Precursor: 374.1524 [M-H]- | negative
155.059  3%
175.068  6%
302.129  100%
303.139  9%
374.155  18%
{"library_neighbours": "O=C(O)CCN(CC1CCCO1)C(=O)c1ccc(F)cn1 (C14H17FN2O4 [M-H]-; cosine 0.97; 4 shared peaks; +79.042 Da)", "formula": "C19H22FN3O4", "smiles": "Cc1c(C(=O)N(CCC(=O)O)C2CCOCC2)cnn1-c1ccccc1F", "instrument": "Bruker timsTOF Pro 2", "collision_energy": "20 eV", "ccs": "199.0"}
